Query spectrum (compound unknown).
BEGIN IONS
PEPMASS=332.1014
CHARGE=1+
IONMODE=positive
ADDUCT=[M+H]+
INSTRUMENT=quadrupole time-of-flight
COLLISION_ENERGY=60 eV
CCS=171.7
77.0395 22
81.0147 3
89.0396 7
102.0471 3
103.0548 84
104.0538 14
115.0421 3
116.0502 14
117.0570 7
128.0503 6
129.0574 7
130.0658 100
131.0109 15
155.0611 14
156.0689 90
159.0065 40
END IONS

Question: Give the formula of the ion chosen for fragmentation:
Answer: C17H13F3N3O+
Question: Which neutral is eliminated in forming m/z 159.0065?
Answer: C10H11N3
Question: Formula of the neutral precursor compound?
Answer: C17H12F3N3O
Question: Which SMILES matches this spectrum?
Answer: O=C(NCc1ccccc1-n1ccnc1)c1c(F)cc(F)cc1F
Question: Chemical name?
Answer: 2,4,6-trifluoro-N-{[2-(1H-imidazol-1-yl)phenyl]methyl}benzamide
